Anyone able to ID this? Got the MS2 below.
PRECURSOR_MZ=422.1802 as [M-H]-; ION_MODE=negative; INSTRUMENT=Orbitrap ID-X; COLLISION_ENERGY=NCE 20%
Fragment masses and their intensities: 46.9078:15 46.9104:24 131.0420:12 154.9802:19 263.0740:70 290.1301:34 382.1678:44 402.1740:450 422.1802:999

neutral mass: 423.1882
precursor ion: C20H23F3N5O2-
fragments: 402.1740 C20H22F2N5O2-, 382.1678 C20H21FN5O2-
neutral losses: FH (hydrogen fluoride) to 402.1740
formula: C20H24F3N5O2
rdbe: 10
groups: amide, tertiary amine, benzene ring, piperidine, pyrazole, aryl fluoride
smiles: CC1CCCCN1CC(=O)Nc1ccc(F)c(NC(=O)c2cnn(C)c2C(F)F)c1
